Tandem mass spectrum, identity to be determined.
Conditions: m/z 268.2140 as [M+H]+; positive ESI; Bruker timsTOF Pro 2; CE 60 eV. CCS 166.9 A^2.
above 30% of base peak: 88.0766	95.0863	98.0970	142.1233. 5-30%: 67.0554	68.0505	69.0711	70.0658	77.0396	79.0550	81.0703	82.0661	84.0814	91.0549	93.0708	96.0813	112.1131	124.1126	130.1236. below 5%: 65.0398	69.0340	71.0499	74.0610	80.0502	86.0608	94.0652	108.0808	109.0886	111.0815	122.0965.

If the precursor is [M+H]+, then M = 268.2140 - 1.0073 = 267.2067 Da.
Candidates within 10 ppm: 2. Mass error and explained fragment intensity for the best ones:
C10H26FN5O2 -1.2 ppm, 19%
C13H25N5O +3.0 ppm, 100%
C13H25N5O (+3.0 ppm, RDBE 4) gives the best fit to the product ions.
Can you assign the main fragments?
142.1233 C8H16NO+, loss of C5H10N4
98.0970 C6H12N+, loss of C7H14N4O
95.0863 C7H11+, loss of C6H15N5O
93.0708 C7H9+, loss of C6H17N5O
88.0766 C4H10NO+, loss of C9H16N4
70.0658 C4H8N+, loss of C9H18N4O
67.0554 C5H7+, loss of C8H19N5O
Fragment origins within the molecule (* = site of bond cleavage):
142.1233 *CN1CCCCCC1CO
98.0970 *C1CCCCCN1*
67.0554 *CCCCC*
Everything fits CC(C)(C)n1nnnc1CN1CCCCCC1CO, a C13H25N5O molecule.
